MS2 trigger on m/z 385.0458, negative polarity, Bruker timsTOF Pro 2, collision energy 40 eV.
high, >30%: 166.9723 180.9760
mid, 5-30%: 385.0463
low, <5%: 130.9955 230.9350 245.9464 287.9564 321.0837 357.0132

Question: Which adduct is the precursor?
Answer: [M-H]-
Question: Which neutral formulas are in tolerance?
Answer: C16H10F4N2O5 (+1.3 ppm), C16H19ClN2O3S2 (+1.3 ppm), C16H13F3N2O4S (-4.5 ppm), C14H10ClF3N6O2 (+6.5 ppm); 227 CHNOPSFCl formulas within 10 ppm
Question: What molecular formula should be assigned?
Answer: C16H19ClN2O3S2
Question: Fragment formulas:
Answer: 357.0132 C14H14ClN2O3S2-; 230.9350 C8H4ClO2S2-; 166.9723 C8H4ClS-
Question: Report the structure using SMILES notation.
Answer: O=S(=O)(NCC1CN(C2CC2)CCO1)c1cc2cc(Cl)ccc2s1
